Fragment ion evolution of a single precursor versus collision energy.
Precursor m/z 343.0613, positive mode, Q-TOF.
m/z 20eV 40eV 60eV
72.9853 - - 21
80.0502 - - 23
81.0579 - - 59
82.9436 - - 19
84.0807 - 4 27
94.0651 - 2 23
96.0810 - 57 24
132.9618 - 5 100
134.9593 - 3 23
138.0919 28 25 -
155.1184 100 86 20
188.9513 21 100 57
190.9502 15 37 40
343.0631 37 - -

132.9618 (C5H3Cl2+) becomes the base peak at high energy, while 155.1184 (C8H15N2O+) holds that role at low energy.
{"adduct": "[M+H]+", "fragments": "188.9513 C7H3Cl2O2+; 155.1184 C8H15N2O+; 138.0919 C8H12NO+; 132.9618 C5H3Cl2+; 96.0810 C6H10N+; 94.0651 C6H8N+; 84.0807 C5H10N+; 81.0579 C5H7N+", "formula": "C15H16Cl2N2O3", "smiles": "Cc1noc(C)c1C(C)CNC(=O)c1c(O)cc(Cl)cc1Cl"}
